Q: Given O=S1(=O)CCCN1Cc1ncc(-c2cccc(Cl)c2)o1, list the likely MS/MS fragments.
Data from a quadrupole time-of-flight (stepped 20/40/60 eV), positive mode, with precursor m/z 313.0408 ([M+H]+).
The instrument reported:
# Moderate (5–30 %)
102.047	101.039	138.998	313.041	111.000
# Major (> 30 %)
192.022	137.016
CCS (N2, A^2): 171.0
